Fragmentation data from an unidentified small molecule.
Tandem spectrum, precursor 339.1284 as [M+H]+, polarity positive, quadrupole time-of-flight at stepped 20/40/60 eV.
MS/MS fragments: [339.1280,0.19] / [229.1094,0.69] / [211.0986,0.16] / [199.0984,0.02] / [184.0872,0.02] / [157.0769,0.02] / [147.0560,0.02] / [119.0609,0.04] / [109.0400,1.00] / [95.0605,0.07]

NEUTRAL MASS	338.1201
PRECURSOR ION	C18H19N4OS+
FRAGMENTS	229.1094 C12H13N4O+, 211.0986 C12H11N4+, 119.0609 C7H7N2+, 109.0400 C5H5N2O+
FORMULA	C18H18N4OS
RDBE	12
GROUPS	amide, aniline nitrogen, benzene ring, thiophene, pyrazole
SMILES	Cn1nccc1C(=O)Nc1ccccc1N1CCc2sccc2C1
